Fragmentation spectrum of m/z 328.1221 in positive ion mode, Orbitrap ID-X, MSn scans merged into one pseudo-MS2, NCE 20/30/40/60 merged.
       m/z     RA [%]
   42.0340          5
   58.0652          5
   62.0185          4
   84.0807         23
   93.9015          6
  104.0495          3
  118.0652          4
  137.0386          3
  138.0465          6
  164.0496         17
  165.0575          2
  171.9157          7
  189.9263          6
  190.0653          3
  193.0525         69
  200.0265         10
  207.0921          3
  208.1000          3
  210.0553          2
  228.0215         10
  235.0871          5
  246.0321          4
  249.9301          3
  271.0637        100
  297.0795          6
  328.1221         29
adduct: [M+H]+
formula: C18H18ClN3O
precursor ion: C18H19ClN3O+
rdbe: 11
smiles: c1cccc2c1N=C(N1CCN(C)CC1)c1cc(Cl)ccc1O2
name: loxapine
